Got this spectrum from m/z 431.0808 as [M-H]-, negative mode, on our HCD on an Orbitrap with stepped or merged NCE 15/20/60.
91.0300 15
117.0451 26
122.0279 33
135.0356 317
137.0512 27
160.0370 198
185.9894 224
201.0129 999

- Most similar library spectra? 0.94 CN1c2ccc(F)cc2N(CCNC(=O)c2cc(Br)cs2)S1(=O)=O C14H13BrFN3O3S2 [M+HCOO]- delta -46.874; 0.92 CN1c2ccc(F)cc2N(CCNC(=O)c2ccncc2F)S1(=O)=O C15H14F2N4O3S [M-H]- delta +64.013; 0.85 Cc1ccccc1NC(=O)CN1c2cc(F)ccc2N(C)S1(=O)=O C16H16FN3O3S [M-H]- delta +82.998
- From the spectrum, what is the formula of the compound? C17H16F4N4O3S
- What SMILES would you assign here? CN1c2ccc(F)cc2N(CCNC(=O)Nc2ccccc2C(F)(F)F)S1(=O)=O
